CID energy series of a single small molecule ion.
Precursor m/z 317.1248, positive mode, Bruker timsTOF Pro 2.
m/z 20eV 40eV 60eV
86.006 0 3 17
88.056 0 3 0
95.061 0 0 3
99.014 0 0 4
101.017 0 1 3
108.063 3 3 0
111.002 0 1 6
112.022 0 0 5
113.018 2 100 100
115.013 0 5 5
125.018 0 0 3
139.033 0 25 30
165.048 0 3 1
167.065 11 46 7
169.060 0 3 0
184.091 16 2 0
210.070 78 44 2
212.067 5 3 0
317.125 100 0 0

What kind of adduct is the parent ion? [M+H]+
Peak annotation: 210.070 C9H12N3OS+; 86.006 C3H4NS+
Chemical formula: C13H18F2N4OS
What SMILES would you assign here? O=C(NC1CCN(c2nccs2)CC1)NC1CC(F)(F)C1
